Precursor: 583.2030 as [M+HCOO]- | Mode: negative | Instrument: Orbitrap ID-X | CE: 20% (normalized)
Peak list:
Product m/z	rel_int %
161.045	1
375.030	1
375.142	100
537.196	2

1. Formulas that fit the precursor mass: C26H34O12 (-0.4 ppm), C20H39Cl2F2N4O4P (-1.1 ppm), C24H40Cl2N2O5S (+2.4 ppm), C15H37Cl2N10O5P (-2.8 ppm), C27H34F3N2O2PS (+3.2 ppm); 236 CHNOPSFCl formulas within 5 ppm
2. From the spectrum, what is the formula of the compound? C26H34O12
3. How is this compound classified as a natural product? Shikimates and Phenylpropanoids > Lignans
4. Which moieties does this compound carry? phenol; alcohol; methoxy; glycoside; benzene ring
5. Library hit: (+)-Cycloolivil glucoside
6. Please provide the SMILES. COc1cc2c(cc1O)C(c1ccc(OC3OC(CO)C(O)C(O)C3O)c(OC)c1)C(CO)C(O)(CO)C2
7. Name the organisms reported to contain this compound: Stereospermum cylindricum
